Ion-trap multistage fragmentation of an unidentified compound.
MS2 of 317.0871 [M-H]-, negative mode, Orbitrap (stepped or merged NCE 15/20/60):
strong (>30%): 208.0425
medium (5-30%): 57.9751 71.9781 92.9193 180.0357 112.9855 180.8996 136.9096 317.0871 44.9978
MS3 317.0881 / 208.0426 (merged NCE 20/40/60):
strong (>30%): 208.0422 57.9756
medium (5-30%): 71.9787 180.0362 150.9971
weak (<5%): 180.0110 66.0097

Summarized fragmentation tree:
C15H14FN4OS-, minus C7H6F gives C8H8N4OS-
FORMULA	C15H15FN4OS
SMILES	CCCc1cc(=O)nc2[nH]nc(SCc3ccccc3F)n12
